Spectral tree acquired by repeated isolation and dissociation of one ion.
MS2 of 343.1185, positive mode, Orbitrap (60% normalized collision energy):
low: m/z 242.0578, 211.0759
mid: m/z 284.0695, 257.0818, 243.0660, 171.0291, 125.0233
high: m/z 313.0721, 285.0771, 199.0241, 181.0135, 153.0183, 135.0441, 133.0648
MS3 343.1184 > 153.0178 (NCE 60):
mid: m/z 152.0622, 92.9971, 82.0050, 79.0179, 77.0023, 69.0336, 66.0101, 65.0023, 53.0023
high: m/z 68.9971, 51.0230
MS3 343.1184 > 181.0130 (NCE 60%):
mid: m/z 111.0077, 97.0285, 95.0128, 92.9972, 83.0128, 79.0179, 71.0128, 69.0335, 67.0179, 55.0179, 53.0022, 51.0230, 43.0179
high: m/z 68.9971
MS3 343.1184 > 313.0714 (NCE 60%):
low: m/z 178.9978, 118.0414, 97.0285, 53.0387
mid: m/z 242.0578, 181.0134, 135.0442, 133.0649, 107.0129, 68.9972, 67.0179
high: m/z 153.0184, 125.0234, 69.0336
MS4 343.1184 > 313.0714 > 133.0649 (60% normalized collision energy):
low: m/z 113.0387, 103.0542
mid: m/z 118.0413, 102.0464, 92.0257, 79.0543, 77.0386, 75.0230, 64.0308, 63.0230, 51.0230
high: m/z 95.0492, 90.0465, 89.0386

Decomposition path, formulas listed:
C19H19O6+ -(C2H6)-> C17H13O6+
{"adduct": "[M+H]+", "formula": "C19H18O6", "np_class": "Shikimates and Phenylpropanoids; Flavonoids", "name": "6-Demethoxytangeretin", "smiles": "COc1ccc(-c2cc(=O)c3c(OC)cc(OC)c(OC)c3o2)cc1"}
